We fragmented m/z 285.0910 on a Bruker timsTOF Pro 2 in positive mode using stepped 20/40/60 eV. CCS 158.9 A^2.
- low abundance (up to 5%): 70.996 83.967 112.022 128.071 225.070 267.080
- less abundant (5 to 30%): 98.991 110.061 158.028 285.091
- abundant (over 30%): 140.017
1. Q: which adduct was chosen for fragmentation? [M+H]+
2. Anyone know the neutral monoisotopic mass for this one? 284.0831
3. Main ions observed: 225.070 C10H13N2O2S+; 140.017 C6H6NOS+; 110.061 C6H8NO+
4. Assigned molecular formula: C12H16N2O4S
5. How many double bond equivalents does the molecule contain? 6
6. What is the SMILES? Cc1nc(C(=O)N2CCOC(CC(=O)O)C2)c(C)s1
